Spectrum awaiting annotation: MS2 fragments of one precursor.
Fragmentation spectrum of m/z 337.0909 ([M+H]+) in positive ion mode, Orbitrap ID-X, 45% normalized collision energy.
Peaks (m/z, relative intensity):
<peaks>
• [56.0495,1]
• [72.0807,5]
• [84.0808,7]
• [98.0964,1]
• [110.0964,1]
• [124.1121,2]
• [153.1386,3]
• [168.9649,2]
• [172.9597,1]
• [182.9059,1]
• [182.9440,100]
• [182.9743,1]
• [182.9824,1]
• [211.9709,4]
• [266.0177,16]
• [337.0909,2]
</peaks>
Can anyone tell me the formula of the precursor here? C16H22BrN2O+
Detected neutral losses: C4H9N (pyrrolidine) to 266.0177
Motif-indicating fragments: 84.0808 = tetrahydropyridinium (piperidine type)
Which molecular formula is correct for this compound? C16H21BrN2O
Unsaturation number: 7
What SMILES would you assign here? O=C(c1cccc(Br)c1)N1CCC(N2CCCC2)CC1
